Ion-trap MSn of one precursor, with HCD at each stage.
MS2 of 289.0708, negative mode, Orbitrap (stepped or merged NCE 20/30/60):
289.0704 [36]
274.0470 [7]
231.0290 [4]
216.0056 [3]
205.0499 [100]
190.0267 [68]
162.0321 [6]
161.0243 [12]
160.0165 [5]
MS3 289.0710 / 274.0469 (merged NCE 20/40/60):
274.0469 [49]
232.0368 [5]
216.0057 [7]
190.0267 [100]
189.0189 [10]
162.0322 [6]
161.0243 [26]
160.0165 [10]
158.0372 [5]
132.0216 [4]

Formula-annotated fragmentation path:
C15H13O6-, minus CH3 gives C14H10O6-
- Adduct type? [M-H]-
- What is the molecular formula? C15H14O6
- Report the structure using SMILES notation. COc1cc(O)cc2cc3c(c(O)c12)C(=O)CC(C)(O)O3
- Can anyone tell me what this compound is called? O8-Demethylfonsecin B
